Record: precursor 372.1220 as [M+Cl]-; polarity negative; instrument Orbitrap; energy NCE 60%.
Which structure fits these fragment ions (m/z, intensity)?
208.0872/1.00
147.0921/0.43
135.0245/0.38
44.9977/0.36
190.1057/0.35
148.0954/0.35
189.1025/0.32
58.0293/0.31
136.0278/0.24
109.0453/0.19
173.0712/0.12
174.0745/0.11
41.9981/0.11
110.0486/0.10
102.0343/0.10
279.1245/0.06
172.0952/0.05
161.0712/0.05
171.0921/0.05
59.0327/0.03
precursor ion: C18H19ClN5O2-
diagnostic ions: 41.9981 = cyanate
formula: C18H19N5O2
rdbe: 12
smiles: c1ccc2c(c1)cnn2-c1ccc(NC(=O)CCNC(=O)NC)cc1
